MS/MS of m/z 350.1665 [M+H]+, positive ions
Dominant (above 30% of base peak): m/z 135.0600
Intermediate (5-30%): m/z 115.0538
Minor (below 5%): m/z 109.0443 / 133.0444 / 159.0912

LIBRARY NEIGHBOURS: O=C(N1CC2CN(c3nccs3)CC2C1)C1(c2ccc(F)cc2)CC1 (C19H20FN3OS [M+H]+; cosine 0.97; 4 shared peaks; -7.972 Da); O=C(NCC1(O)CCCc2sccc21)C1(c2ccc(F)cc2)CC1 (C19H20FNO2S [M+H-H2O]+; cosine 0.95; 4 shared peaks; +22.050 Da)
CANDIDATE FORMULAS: C15H28ClN3O2S (+0.4 ppm), C21H20FN3O (+0.5 ppm), C18H21F2N3O2 (-2.7 ppm), C14H17F2N9 (+4.9 ppm); 27 CHNOPSFCl formulas within 5 ppm
FORMULA: C21H20FN3O
SMILES: C1CC1(C(=O)N1CC(n2c(C)nc3ccccc32)C1)c1ccc(F)cc1
INSTRUMENT: Orbitrap ID-X
COLLISION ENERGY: NCE 60
